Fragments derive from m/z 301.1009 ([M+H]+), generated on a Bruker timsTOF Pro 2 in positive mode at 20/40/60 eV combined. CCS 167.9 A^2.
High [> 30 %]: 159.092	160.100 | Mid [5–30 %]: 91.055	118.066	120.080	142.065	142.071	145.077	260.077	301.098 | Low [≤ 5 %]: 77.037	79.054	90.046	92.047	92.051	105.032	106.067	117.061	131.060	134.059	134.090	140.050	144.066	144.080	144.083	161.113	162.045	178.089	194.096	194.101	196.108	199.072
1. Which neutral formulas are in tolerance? C16H13F5 (-0.4 ppm), C16H16N2O2S (+1.2 ppm), C12H22ClFO3S (-8.7 ppm), C13H20N2O2S2 (-10.0 ppm); 49 CHNOPSFCl formulas within 10 ppm
2. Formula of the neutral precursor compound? C16H16N2O2S
3. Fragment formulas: 160.100 C10H12N2+, 159.092 C10H11N2+, 91.055 C7H7+
4. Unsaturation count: 10
5. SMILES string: c1cccc(S(=O)(=O)N(CCC#N)c2ccc(C)cc2)c1
